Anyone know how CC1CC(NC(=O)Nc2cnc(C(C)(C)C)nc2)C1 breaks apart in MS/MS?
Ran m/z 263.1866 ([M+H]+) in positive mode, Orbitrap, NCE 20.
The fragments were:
86.0963; 8
152.1183; 7
178.0977; 80
263.1870; 100
